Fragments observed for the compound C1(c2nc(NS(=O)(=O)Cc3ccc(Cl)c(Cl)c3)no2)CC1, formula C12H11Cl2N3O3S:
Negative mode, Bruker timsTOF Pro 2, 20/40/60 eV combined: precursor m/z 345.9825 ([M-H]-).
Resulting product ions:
<moz>123.044 158.978 222.939 262.945 345.984</moz>
<intensity>5 100 54 8 41</intensity>
<assignment>"" "C7H5Cl2-" "C7H5Cl2O2S-" "" "C12H10Cl2N3O3S-"</assignment>
